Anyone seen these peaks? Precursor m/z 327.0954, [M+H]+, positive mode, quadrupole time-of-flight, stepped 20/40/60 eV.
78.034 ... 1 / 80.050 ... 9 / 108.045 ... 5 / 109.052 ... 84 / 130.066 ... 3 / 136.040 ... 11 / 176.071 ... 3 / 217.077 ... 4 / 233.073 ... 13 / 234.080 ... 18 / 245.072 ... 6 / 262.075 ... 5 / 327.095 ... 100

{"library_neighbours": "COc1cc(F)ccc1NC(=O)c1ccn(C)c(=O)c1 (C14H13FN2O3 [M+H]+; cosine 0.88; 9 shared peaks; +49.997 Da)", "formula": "C15H13F3N2O3", "precursor_ion": "C15H14F3N2O3+", "smiles": "C(Oc1cc(F)ccc1NC(=O)c1ccn(C)c(=O)c1)C(F)F"}
